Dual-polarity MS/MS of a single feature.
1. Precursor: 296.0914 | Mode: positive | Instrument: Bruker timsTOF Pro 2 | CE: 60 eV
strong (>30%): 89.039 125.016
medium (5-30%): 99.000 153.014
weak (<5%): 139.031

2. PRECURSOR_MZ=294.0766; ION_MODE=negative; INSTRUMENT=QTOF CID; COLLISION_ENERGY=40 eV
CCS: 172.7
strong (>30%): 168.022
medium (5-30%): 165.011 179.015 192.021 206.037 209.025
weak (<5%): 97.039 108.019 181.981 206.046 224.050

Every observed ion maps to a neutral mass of 295.0841 from 296.0914 as [M+H]+, 295.0839 from 294.0766 as [M-H]-.
{"formula": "C12H14ClN5O2", "fragments": "from the [M+H]+ precursor, 125.016 C7H6Cl+, 89.039 C7H5+", "smiles": "COCC(NC(=O)c1ccc(C)c(Cl)c1)c1nnn[nH]1"}
